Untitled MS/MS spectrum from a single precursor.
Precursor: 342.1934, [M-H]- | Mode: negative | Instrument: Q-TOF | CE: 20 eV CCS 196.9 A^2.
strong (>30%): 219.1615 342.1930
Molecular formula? C18H25N5O2
Elucidated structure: Cc1cc(CC(=O)N2CC(c3nc(C(C)C)n[nH]3)C(C3CC3)C2)no1
